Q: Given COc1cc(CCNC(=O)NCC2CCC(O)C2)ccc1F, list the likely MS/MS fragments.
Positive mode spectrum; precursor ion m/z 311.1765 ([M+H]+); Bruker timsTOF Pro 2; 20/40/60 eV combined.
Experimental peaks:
  77.039/7 <C6H5+>
  79.055/10 <C6H7+>
  81.070/31 <C6H9+>
  98.097/18 <C6H12N+>
  101.039/2 <C8H5+>
  103.055/12 <C8H7+>
  109.045/8 <C7H6F+>
  116.107/12 <C6H14NO+>
  121.045/4 <C8H6F+>
  123.061/2 <C8H8F+>
  138.048/23 <C8H7FO+>
  153.072/100 <C9H10FO+>
  170.098/63 <C9H13FNO+>
  293.166/36 <C16H22FN2O2+>
  311.176/8 <C16H24FN2O3+>
